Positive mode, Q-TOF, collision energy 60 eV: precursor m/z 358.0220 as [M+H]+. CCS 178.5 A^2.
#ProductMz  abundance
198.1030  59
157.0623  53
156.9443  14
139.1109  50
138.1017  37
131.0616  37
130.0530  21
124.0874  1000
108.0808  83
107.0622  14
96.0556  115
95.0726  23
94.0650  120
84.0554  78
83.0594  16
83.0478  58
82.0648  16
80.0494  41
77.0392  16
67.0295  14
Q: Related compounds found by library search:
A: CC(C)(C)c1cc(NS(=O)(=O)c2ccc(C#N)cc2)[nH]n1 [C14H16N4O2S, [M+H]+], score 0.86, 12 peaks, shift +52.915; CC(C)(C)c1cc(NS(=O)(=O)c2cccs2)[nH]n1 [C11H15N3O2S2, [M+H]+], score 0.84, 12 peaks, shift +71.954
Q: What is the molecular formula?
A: C13H16BrN3O2S
Q: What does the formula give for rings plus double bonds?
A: 7
Q: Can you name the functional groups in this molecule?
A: sulfonamide, benzene ring, pyrazole, aryl bromide
Q: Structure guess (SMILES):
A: CC(C)(C)c1cc(NS(=O)(=O)c2ccc(Br)cc2)[nH]n1
Q: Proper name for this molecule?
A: 4-bromo-N-(3-tert-butyl-1H-pyrazol-5-yl)benzene-1-sulfonamide
